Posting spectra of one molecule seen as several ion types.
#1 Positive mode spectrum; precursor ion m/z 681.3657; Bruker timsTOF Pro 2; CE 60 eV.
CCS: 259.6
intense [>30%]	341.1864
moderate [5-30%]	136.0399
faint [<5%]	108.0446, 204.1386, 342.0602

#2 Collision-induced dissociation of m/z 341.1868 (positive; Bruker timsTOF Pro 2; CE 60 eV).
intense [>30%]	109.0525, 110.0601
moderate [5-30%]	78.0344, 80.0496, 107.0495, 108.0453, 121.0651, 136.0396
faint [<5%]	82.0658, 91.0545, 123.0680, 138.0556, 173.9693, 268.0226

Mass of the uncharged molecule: 340.1792 from 681.3657 as [2M+H]+, 340.1795 from 341.1868 as [M+H]+.
FORMULA	C20H24N2O3
FRAGMENTS	from the [2M+H]+ precursor, 341.1864 C20H25N2O3+, 136.0399 C7H6NO2+
SMILES	COc1ccc(CC2CCN(C(=O)c3ccn(C)c(=O)c3)CC2)cc1
